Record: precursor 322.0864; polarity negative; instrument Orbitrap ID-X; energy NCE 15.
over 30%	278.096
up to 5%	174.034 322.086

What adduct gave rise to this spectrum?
[M-H]-
Formulas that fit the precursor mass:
C14H17N3O4S (-0.9 ppm), C8H20Cl2FN5O3 (+3.0 ppm), C13H15FN5O2P (-3.3 ppm); 33 CHNOPSFCl formulas within 5 ppm
Elemental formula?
C14H17N3O4S
Fragment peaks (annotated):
278.096 C13H16N3O2S-, 174.034 C5H8N3O2S-
Identify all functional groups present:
carboxylic acid, sulfonamide, benzene ring, pyrazole
Report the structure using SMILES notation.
Cc1cnn(C)c1S(=O)(=O)NCc1ccccc1CC(=O)O
